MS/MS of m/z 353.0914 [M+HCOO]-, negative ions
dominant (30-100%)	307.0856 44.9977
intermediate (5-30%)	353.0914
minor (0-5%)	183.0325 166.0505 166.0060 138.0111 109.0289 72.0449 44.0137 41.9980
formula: C15H17ClN2O3
neutral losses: CH2O2 (formic acid from the adduct) to 307.0856
smiles: O=C(NCCC(O)c1ccco1)NCc1ccc(Cl)cc1
instrument: Orbitrap ID-X
collision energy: stepped or merged NCE 15/20/60
